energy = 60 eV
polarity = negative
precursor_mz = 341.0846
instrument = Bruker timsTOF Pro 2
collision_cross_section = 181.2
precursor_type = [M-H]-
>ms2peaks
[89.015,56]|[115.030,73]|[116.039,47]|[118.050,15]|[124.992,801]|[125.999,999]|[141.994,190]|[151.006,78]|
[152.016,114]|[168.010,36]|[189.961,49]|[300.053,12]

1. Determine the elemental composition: C14H19ClN4O2S
2. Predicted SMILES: CC(CC#N)NS(=O)(=O)c1cnc(N2CCCCC2)c(Cl)c1
3. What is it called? 5-chloro-N-(1-cyanopropan-2-yl)-6-(piperidin-1-yl)pyridine-3-sulfonamide
